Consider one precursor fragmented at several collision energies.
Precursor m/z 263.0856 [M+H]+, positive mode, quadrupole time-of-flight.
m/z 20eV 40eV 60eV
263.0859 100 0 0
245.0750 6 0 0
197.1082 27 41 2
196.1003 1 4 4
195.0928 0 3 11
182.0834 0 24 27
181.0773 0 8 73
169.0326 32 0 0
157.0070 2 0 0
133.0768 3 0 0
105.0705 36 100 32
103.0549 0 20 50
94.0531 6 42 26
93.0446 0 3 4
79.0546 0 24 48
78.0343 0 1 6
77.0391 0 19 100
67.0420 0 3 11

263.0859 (C13H15N2O2S+) dominates at low energy and 77.0391 (C6H5+) at high energy.
Q: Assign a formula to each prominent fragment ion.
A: 169.0326 C8H9O2S+; 105.0705 C8H9+; 103.0549 C8H7+; 94.0531 C5H6N2+; 77.0391 C6H5+
Q: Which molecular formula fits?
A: C13H14N2O2S
Q: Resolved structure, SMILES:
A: Cc1ccc(S(=O)(=O)Nc2ccccn2)cc1C
Q: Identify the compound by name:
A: 3,4-dimethyl-N-(pyridin-2-yl)benzene-1-sulfonamide
